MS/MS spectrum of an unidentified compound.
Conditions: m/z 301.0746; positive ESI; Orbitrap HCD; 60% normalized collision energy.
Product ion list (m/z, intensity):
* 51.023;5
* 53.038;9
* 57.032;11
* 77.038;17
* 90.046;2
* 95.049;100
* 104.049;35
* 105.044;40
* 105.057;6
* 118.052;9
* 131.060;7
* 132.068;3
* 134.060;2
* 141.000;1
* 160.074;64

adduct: [M+H]+
formula: C14H12N4O2S
smiles: c1ccccc1-c1nc(N)n(S(=O)(=O)c2ccccc2)n1
